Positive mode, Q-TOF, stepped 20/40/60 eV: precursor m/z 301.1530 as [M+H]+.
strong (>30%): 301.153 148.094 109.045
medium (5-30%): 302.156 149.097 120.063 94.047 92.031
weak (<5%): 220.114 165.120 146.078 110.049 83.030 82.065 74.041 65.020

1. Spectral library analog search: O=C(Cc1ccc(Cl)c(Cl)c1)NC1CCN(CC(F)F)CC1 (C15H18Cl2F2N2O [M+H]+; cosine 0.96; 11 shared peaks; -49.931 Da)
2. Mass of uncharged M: 300.1449
3. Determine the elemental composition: C15H19F3N2O
4. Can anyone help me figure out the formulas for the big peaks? 148.094 C7H12F2N+; 120.063 C5H8F2N+; 109.045 C7H6F+
5. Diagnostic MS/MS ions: 109.045 = fluorobenzyl
6. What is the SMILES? O=C(Cc1cccc(F)c1)NC1CCN(CC(F)F)CC1
7. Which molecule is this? N-[1-(2,2-difluoroethyl)piperidin-4-yl]-2-(3-fluorophenyl)acetamide
